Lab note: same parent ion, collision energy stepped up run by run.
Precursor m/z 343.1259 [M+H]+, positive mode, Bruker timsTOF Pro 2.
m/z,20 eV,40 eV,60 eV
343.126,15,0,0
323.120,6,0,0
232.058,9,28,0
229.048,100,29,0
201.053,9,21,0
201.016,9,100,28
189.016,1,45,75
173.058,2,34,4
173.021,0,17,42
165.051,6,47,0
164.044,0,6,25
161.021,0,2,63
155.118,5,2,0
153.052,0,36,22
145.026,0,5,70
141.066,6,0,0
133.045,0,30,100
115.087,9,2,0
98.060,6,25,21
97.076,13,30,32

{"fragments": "232.058 C10H9F3NO2+; 229.048 C11H8F3O2+; 201.053 C10H8F3O+; 201.016 C9H4F3O2+; 189.016 C8H4F3O2+; 173.058 C9H8F3+; 173.021 C8H4F3O+; 165.051 C10H7F2+", "formula": "C16H17F3N2O3", "smiles": "C=CCOc1ccc(C(F)(F)F)cc1C(=O)N1CCNC(=O)CC1", "name": "1-[2-(prop-2-en-1-yloxy)-5-(trifluoromethyl)benzoyl]-1,4-diazepan-5-one"}
